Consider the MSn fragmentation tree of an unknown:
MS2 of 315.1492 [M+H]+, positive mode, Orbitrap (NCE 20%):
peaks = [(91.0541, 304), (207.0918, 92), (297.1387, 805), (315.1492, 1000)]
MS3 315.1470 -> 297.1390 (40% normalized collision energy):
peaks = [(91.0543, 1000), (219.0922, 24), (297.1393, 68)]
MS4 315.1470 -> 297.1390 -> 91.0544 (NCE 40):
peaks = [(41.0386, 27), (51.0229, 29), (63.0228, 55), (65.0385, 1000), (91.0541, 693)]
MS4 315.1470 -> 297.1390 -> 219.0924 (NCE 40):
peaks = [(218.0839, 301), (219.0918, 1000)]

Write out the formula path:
C21H19N2O+ -(H2O)-> C21H17N2+ -(C14H10N2)-> C7H7+
C21H19N2O+ -(H2O)-> C21H17N2+ -(C6H6)-> C15H11N2+
Suggest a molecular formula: C21H18N2O
Best-matching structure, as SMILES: OC(c1ccccc1)c1nc2ccccc2n1Cc1ccccc1
